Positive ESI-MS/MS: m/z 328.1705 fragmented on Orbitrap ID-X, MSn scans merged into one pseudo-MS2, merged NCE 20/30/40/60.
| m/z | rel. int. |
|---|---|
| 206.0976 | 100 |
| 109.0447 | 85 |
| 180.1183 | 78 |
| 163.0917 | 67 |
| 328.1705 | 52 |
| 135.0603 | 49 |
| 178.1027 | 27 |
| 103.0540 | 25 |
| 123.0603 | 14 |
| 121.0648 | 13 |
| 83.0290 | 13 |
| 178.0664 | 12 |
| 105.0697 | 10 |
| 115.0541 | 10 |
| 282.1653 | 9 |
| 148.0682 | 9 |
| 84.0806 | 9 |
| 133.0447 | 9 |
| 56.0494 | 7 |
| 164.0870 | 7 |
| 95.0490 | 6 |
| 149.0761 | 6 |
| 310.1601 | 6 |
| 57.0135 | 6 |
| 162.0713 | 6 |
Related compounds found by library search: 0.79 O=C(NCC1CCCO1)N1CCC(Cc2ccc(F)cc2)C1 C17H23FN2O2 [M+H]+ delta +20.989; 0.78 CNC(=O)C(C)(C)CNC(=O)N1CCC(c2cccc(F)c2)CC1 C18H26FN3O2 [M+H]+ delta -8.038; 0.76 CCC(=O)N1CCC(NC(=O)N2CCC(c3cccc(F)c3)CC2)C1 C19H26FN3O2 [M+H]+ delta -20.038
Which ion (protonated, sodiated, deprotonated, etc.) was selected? [M+H]+
Formula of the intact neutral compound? C20H22FNO2
Which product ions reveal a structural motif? 109.0447 = fluorobenzyl
Candidate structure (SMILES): O=C(C(O)Cc1ccccc1)N1CCC(c2ccc(F)cc2)CC1
State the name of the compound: (2S)-1-[4-(4-fluorophenyl)piperidin-1-yl]-2-hydroxy-3-phenylpropan-1-one
